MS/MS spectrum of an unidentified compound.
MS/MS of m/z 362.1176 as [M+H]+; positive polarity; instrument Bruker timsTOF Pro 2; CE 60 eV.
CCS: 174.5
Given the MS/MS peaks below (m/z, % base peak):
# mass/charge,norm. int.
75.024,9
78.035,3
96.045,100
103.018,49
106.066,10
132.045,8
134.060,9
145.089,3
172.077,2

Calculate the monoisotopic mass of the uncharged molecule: 361.1096. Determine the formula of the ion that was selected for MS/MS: C17H20N3O4S+. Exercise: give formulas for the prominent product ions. 134.060 C8H8NO+, 106.066 C7H8N+, 103.018 C7H3O+, 96.045 C5H6NO+, 75.024 C6H3+. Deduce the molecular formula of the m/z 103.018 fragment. C7H3O+. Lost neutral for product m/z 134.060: C9H12N2O3S. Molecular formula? C17H19N3O4S. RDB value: 10. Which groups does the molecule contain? amide, sulfonamide, benzene ring, pyridine, pyrrolidine. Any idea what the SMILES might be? CNC(=O)c1ccc(S(=O)(=O)N2CCC(Oc3cccnc3)C2)cc1. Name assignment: N-methyl-4-{[3-(pyridin-3-yloxy)pyrrolidin-1-yl]sulfonyl}benzamide.
